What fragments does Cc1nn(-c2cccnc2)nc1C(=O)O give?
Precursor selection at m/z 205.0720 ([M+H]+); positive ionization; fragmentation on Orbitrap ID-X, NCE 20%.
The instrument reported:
65.0382	101
68.0491	40
68.9967	26
80.0491	175	C5H6N+
92.0491	540
93.0444	313
108.0441	592
120.0554	389
126.0547	75
136.0391	56
164.0455	999
205.0724	79	C9H9N4O2+
